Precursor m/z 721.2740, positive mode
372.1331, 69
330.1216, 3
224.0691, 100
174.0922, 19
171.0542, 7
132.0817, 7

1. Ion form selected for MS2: [2M+Na]+
2. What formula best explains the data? C20H19N3O3
3. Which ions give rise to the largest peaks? 330.1216 C18H17N3NaO2+; 174.0922 C11H12NO+; 171.0542 C10H7N2O+; 132.0817 C9H10N+
4. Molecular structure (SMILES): COc1cccc(-c2noc(C3Cc4ccccc4CN3C(C)=O)n2)c1
5. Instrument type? Bruker timsTOF Pro 2
6. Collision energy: 60 eV
7. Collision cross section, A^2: 256.8
